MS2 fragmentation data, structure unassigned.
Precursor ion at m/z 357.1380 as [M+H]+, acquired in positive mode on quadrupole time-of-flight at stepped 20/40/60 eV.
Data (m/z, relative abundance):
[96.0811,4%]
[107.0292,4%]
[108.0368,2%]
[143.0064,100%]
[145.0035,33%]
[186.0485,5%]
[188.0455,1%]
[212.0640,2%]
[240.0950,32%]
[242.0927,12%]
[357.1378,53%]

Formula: C17H22ClFN2O3
Rdbe: 7
Groups: carboxylic acid; amide; tertiary amine; benzene ring; aryl fluoride; aryl chloride
Smiles: C1CCN(Cc2ccc(F)cc2Cl)CCC1N(CC(=O)O)C(C)=O
